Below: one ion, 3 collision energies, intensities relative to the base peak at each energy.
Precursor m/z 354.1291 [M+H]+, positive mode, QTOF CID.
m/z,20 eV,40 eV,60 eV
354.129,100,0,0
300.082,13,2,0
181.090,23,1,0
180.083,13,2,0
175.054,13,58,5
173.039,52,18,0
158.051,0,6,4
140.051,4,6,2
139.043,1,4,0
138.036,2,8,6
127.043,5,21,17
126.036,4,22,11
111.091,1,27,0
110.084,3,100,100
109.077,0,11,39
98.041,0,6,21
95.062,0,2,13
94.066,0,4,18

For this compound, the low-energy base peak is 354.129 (C16H21FN3O3S+) and the high-energy base peak is 110.084 (C6H10N2+).
Note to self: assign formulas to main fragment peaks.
300.082 C12H15FN3O3S+; 180.083 C10H11FNO+; 126.036 C6H5FNO+; 110.084 C6H10N2+; 98.041 C5H5FN+
Molecular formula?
C16H20FN3O3S
Can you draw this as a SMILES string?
Fc1ccc(OCC2CC2)c(NS(=O)(=O)c2c(C)nn(C)c2C)c1
What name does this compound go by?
N-[2-(cyclopropylmethoxy)-5-fluorophenyl]-1,3,5-trimethyl-1H-pyrazole-4-sulfonamide
